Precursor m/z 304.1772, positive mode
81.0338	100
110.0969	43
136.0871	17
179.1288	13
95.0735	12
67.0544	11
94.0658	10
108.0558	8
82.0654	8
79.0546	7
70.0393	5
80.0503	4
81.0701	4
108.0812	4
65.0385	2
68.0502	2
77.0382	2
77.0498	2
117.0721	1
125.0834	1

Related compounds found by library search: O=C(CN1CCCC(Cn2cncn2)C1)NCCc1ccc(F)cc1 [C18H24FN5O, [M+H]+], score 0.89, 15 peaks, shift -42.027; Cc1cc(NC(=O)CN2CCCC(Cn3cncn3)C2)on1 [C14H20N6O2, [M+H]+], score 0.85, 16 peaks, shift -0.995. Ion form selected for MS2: [M+H]+. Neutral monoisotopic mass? 303.1695. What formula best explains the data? C15H21N5O2. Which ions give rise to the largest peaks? 179.1288 C9H15N4+; 136.0871 C7H10N3+; 110.0969 C7H12N+; 95.0735 C6H9N+; 81.0338 C5H5O+. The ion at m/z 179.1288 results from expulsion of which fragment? C6H7NO2. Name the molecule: N-[(furan-2-yl)methyl]-2-{3-[(1H-1,2,4-triazol-1-yl)methyl]piperidin-1-yl}acetamide. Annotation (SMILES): O=C(CN1CCCC(Cn2cncn2)C1)NCc1ccco1. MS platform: Bruker timsTOF Pro 2. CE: 60 eV. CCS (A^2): 173.1.
